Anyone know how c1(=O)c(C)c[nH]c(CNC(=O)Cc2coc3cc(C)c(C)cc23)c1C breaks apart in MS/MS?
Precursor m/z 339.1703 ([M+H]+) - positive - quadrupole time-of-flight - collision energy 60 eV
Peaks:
strong (>30%): 91.054 108.081 116.062 136.076 159.081
medium (5-30%): 81.070 93.057 115.054 129.070 131.086
weak (<5%): 67.054 79.054 109.065 118.065 128.062 144.058
